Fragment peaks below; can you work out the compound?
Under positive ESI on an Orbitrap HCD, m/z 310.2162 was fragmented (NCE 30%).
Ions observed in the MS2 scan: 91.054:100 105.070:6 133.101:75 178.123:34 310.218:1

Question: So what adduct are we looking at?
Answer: [M+H]+
Question: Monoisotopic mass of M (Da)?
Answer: 309.2093
Question: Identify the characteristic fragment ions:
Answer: 91.054 = benzyl/tropylium
Question: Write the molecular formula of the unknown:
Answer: C21H27NO
Question: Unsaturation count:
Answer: 9
Question: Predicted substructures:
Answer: amide, benzene ring
Question: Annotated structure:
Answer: CC(C)C(NC(=O)C(c1ccccc1)C(C)C)c1ccccc1
